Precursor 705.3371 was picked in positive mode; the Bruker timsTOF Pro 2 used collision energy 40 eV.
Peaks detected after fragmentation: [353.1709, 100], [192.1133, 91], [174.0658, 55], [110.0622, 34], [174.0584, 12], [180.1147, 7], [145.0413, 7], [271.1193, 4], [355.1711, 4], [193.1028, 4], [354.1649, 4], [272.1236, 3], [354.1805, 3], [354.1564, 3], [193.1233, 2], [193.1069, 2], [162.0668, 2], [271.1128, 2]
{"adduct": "[2M+H]+", "formula": "C18H20N6O2", "smiles": "CN1C(=O)CC(CNC(=O)c2cccc3[nH]cnc23)C1c1cnn(C)c1"}
